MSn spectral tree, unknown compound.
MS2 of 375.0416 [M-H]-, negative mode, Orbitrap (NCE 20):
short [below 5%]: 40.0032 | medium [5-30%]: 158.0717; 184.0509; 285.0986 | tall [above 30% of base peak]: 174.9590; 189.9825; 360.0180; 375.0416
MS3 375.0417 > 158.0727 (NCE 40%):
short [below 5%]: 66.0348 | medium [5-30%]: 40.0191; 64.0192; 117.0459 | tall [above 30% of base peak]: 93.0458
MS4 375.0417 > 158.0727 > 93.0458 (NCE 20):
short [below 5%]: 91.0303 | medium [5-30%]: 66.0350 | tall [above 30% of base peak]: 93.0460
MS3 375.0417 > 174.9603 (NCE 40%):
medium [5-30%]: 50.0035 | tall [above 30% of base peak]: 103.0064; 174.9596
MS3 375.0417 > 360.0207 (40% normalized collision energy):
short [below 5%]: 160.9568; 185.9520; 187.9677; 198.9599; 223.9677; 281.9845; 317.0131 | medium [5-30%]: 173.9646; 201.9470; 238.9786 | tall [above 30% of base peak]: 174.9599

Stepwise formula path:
C17H13Cl2N4O2- -(C8H5Cl2NO2)-> C9H8N3- -(C4H3N)-> C5H5N2-
C17H13Cl2N4O2- -(C11H10N3O)-> C6H3Cl2NO-
C17H13Cl2N4O2- -(CH3)-> C16H10Cl2N4O2-
Question: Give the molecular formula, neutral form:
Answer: C17H14Cl2N4O2
Question: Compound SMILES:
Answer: COc1c(Cl)cc(NC(=O)c2cnn(-c3ccccn3)c2C)cc1Cl
